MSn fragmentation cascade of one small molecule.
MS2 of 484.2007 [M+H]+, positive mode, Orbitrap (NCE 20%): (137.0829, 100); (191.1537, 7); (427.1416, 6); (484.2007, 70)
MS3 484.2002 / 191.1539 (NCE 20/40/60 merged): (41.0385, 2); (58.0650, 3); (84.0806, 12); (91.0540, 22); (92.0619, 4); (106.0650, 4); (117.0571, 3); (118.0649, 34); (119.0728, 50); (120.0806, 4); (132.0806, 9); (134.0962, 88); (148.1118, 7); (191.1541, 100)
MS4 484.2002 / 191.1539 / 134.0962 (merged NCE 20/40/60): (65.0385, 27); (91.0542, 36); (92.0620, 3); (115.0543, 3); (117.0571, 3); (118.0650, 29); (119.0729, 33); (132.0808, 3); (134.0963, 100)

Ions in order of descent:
C24H30N5O4S+, minus C12H11N3O4S gives C12H19N2+, minus C3H7N gives C9H12N+
Q: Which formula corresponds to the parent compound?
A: C24H29N5O4S
Q: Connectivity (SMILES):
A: [nH]1nc(C(=O)N2CCN(c3cccc(C)c3)C(C)C2)cc1S(=O)(=O)Nc1ccc(OCC)cc1
